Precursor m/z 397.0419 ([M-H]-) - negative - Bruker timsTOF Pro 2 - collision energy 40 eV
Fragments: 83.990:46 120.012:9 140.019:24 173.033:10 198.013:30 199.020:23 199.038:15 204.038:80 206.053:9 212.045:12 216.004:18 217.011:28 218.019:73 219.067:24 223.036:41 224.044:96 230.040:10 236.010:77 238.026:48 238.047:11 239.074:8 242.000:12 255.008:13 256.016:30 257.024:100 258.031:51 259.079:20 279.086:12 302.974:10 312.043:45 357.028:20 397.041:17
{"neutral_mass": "398.0494", "formula": "C13H14F4N4O2S2", "fragments": "312.043 C10H10F4N3O2S-, 256.016 C10H5F3N3S-, 238.026 C10H6F2N3S-, 236.010 C10H4F2N3S-, 140.019 C3H7FNO2S-", "smiles": "O=S(=O)(NCCCF)c1cnc(NCc2nccs2)c(C(F)(F)F)c1"}
